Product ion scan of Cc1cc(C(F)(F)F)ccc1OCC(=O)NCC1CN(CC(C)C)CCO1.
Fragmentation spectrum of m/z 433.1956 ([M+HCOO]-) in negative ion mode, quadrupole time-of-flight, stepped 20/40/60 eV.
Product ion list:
m/e | height
387.1912 | 1.00
329.1853 | 0.11
175.0380 | 0.89
174.0527 | 0.04
155.0314 | 0.19
89.0256 | 0.05
